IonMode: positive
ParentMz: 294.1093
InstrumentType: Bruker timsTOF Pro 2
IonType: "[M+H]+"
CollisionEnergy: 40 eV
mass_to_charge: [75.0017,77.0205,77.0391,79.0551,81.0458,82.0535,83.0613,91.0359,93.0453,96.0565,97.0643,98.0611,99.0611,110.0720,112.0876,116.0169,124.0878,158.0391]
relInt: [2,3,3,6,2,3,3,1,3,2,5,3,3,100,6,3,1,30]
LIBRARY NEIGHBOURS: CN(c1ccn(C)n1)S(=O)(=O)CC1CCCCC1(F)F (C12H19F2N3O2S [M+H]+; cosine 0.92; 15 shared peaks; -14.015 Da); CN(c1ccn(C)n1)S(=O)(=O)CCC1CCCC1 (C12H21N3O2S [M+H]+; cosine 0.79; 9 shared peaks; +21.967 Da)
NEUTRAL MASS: 293.1010
FORMULA: C11H17F2N3O2S
FRAGMENTS: 112.0876 C5H10N3+; 83.0613 C4H7N2+; 82.0535 C4H6N2+; 77.0391 C6H5+
SMILES: CN(c1ccn(C)n1)S(=O)(=O)CC1C(C)(C)C1(F)F
